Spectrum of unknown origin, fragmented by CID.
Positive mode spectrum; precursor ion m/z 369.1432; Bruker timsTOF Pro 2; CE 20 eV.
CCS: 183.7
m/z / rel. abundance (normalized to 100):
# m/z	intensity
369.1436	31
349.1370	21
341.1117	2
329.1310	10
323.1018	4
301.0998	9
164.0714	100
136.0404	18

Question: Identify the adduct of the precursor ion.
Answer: [M+H]+
Question: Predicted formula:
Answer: C18H19F3N2O3
Question: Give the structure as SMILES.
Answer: CCOc1ccc(NC(=O)c2ccc(C)nc2OCC)c(C(F)(F)F)c1
Question: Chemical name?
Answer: 2-ethoxy-N-[4-ethoxy-2-(trifluoromethyl)phenyl]-6-methylpyridine-3-carboxamide
